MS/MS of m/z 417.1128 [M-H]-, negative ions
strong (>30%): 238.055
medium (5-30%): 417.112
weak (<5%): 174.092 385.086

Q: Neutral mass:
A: 418.1199
Q: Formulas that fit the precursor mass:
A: C20H22N2O6S (+0.5 ppm), C13H28ClN4O5PS (-1.4 ppm), C18H19ClF4N4O (+4.1 ppm), C29H14N4 (-4.2 ppm), C14H25F6O3PS (+8.3 ppm); 218 CHNOPSFCl formulas within 10 ppm
Q: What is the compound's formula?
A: C20H22N2O6S
Q: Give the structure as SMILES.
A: COC(=O)c1ccc(C)c(NS(=O)(=O)c2ccc3c(c2)CC(C)N3C(C)=O)c1O
Q: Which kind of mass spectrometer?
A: Bruker timsTOF Pro 2
Q: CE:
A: 20 eV
Q: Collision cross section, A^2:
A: 190.9
